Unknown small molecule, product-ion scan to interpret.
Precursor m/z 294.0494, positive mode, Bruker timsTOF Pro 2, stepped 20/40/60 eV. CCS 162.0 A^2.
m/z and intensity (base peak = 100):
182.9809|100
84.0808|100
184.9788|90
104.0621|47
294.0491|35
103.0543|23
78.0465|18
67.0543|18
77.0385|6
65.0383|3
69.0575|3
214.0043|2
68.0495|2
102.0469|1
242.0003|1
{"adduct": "[M+H-H2O]+", "formula": "C14H18BrNO2", "smiles": "Cc1cc(Br)ccc1CC(=O)NCC(O)C1CC1"}
